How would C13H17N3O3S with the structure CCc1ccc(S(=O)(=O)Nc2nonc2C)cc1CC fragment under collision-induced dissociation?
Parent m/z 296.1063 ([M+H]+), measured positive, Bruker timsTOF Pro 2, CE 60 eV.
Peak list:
Major [above 30% of base peak]: 105.070 [C8H9+], 91.055 [C7H7+], 77.039 [C6H5+], 79.054, 103.055 [C8H7+] | Moderate [5-30%]: 117.070 [C9H9+], 115.055 [C9H7+] | Minor [below 5%]: 116.062 [C9H8+], 65.039, 131.087 [C10H11+]
